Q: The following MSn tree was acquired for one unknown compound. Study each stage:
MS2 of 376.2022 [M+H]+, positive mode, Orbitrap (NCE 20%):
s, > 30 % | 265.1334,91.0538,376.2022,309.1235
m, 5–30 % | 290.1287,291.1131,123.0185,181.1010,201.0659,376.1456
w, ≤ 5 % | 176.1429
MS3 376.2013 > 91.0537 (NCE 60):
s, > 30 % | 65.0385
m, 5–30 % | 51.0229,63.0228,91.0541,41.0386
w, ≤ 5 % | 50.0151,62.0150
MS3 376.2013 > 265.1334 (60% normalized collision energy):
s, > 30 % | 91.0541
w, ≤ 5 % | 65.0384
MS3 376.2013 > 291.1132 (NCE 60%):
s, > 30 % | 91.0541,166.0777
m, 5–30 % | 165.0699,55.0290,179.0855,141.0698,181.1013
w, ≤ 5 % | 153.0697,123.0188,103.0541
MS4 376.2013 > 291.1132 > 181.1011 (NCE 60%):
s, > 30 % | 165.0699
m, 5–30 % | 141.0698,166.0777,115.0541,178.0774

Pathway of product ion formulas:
C23H26N3O2+ -(C16H19N3O2)-> C7H7+
C23H26N3O2+ -(C6H9NO)-> C17H17N2O+
C23H26N3O2+ -(C5H11N)-> C18H15N2O2+
Molecular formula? C23H25N3O2
Q: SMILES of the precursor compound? O=C(NC1CCCC1)c1cn(Cc2ccccc2)nc1OCc1ccccc1
